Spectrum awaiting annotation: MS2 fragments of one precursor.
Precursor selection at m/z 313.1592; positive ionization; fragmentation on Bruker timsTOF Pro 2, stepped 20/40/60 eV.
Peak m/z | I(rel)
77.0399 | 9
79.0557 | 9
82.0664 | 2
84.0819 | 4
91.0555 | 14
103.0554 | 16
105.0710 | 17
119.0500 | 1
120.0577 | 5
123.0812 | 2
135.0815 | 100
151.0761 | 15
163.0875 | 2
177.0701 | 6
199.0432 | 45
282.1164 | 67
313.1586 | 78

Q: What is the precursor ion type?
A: [M+H]+
Q: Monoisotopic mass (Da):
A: 312.1508
Q: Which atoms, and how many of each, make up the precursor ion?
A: C15H25N2O3S+
Q: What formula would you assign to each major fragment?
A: 282.1164 C14H20NO3S+; 199.0432 C9H11O3S+; 135.0815 C9H11O+
Q: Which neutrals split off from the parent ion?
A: CH5N (methylamine) to 282.1164
Q: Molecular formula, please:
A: C15H24N2O3S
Q: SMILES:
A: COc1cc(C)c(S(=O)(=O)N2CCCC(NC)C2)c(C)c1
Q: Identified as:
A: 1-(4-methoxy-2,6-dimethylbenzenesulfonyl)-N-methylpiperidin-3-amine
